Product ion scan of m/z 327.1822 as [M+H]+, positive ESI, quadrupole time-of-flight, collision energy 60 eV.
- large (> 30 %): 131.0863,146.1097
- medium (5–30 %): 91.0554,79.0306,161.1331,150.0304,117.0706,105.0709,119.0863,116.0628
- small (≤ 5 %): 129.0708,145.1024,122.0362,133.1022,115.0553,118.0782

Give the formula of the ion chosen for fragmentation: C18H23N4O2+. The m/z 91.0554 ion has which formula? C7H7+. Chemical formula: C18H22N4O2. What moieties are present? amide, benzene ring. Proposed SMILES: c1(C(C)(C)C)ccc(C(C)NC(=O)c2nccnc2C(N)=O)cc1.
